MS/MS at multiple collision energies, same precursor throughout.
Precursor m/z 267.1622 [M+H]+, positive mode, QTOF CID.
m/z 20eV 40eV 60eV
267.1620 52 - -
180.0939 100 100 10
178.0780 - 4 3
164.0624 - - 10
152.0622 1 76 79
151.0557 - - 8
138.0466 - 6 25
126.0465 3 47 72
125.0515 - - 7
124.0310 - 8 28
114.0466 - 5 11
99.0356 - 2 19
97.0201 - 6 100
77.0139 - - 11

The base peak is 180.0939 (C9H11FN3+) when the collision energy is low and 97.0201 (C4H2FN2+) when it is high.
Annotate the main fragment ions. 180.0939 C9H11FN3+; 152.0622 C7H7FN3+; 138.0466 C6H5FN3+; 126.0465 C5H5FN3+; 124.0310 C5H3FN3+; 114.0466 C4H5FN3+; 99.0356 C4H4FN2+; 97.0201 C4H2FN2+
What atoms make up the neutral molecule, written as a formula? C13H19FN4O
Can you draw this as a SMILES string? Fc1cnc(N2CCCC2CN2CCOCC2)nc1
